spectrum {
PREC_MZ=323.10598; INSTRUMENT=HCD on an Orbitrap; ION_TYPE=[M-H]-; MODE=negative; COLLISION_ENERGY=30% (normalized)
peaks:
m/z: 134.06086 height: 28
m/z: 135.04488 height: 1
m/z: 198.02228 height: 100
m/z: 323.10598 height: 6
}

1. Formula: C15H20N2O4S
2. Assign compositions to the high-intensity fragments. 198.02228 C8H8NO3S-
3. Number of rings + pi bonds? 7
4. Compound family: Organooxygen compounds / Carbonyl compounds
5. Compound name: acetohexamide
6. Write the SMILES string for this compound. CC(=O)c1ccc(S(=O)(=O)NC(=O)NC2CCCCC2)cc1
